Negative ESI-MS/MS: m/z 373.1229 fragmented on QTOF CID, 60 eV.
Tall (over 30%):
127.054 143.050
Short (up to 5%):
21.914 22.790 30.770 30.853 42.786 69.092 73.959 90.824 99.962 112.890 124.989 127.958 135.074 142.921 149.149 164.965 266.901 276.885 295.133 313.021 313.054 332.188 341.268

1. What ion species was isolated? [M-H]-
2. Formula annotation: C19H22N2O4S
3. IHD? 10
4. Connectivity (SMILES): O=C(O)C(C1CC1)N1CCN(S(=O)(=O)c2ccc3ccccc3c2)CC1
